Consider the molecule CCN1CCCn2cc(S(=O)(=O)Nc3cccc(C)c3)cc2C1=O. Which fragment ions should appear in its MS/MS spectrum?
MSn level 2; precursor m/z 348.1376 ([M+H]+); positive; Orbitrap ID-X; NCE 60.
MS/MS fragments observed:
84.0804(100.0) (C5H10N+),107.0726(75.0) (C7H9N+),106.0648(75.0) (C7H8N+),193.0970(43.0),178.1098(38.4) (C10H14N2O+),108.0804(32.3) (C7H10N+),135.0676(27.2) (C8H9NO+),179.1177(26.1) (C10H15N2O+),80.0491(26.0) (C5H6N+),79.0539(17.7) (C6H7+),134.0598(17.3) (C8H8NO+),58.0648(16.2) (C3H8N+),165.0658(13.7),86.0596(12.5) (C4H8NO+),96.0440(12.2) (C5H6NO+),163.0864(11.8) (C9H11N2O+),177.1024(9.0) (C10H13N2O+),56.0492(8.4) (C3H6N+),121.0757(7.7) (C7H9N2+),81.0570(7.3) (C5H7N+)
